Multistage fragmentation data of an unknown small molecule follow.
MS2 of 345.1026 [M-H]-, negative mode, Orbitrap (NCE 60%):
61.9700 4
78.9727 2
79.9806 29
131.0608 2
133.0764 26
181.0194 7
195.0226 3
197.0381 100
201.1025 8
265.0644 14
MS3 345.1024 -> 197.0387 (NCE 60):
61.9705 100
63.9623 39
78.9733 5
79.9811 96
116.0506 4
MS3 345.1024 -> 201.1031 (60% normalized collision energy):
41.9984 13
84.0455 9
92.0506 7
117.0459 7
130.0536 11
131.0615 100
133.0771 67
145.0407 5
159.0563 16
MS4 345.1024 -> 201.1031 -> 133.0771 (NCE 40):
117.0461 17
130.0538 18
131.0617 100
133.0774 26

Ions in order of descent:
C16H17N4O3S- -(C8H8N2O)-> C8H9N2O2S-
Q: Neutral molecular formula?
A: C16H18N4O3S
Q: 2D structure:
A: O=C(C1CC1)N1CCc2ccc(S(=O)(=O)NCc3ccn[nH]3)cc21
